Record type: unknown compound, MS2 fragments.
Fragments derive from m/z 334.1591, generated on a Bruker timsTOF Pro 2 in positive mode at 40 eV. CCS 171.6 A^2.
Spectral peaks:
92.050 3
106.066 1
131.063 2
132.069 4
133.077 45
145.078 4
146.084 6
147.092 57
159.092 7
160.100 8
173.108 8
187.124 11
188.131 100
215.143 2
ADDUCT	[M+H]+
NEUTRAL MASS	333.1511
PRECURSOR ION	C17H24N3O2S+
FRAGMENTS	188.131 C12H16N2+; 187.124 C12H15N2+; 160.100 C10H12N2+; 147.092 C9H11N2+; 133.077 C8H9N2+
FORMULA	C17H23N3O2S
RDBE	8
GROUPS	aniline nitrogen, nitrile, sulfonamide, benzene ring
SMILES	N#CCCCCS(=O)(=O)N1CCN(CC2CC2)c2ccccc21
NAME	5-{[4-(cyclopropylmethyl)-1,2,3,4-tetrahydroquinoxalin-1-yl]sulfonyl}pentanenitrile
